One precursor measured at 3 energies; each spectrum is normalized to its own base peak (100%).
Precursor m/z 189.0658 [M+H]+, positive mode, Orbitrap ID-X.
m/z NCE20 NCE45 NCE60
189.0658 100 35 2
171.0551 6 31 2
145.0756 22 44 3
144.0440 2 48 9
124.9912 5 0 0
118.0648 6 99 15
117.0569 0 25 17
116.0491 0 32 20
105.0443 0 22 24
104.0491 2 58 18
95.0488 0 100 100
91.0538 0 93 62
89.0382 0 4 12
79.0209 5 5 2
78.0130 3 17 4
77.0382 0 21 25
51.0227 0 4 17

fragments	171.0551 C10H7N2O+; 145.0756 C9H9N2+; 77.0382 C6H5+
formula	C10H8N2O2
smiles	O=C(O)c1cnn(-c2ccccc2)c1
